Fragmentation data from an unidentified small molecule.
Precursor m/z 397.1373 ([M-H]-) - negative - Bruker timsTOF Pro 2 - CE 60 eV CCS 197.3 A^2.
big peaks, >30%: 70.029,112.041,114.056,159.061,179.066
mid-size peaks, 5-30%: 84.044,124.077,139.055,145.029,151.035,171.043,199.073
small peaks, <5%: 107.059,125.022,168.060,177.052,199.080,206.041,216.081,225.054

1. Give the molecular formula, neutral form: C19H21F3N2O4
2. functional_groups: carboxylic acid, amide, lactam, benzene ring, pyrrolidine, trifluoromethyl
3. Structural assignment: c1(C2C(C(=O)N3CCC(C(=O)O)C3)CCC(=O)N2C)ccc(C(F)(F)F)cc1
4. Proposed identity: 1-{1-methyl-6-oxo-2-[4-(trifluoromethyl)phenyl]piperidine-3-carbonyl}pyrrolidine-3-carboxylic acid
